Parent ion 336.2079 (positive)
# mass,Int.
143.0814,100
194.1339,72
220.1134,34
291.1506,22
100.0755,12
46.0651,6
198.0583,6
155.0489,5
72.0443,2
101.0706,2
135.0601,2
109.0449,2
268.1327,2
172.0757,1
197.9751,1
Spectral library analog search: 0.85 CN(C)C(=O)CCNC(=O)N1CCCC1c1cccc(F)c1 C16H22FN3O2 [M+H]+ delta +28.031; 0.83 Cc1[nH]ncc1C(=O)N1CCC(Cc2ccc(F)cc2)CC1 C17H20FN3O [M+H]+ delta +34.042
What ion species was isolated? [M+H]+
Proposed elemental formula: C18H26FN3O2
What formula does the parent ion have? C18H27FN3O2+
Formula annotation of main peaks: 291.1506 C16H20FN2O2+, 220.1134 C13H15FNO+, 194.1339 C12H17FN+, 143.0814 C6H11N2O2+, 100.0755 C5H10NO+, 46.0651 C2H8N+
Resolved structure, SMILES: c1ccc(F)cc1CC1CCN(C(=O)NCCC(=O)N(C)C)CC1
Instrument: Orbitrap ID-X
Which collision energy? NCE 30%
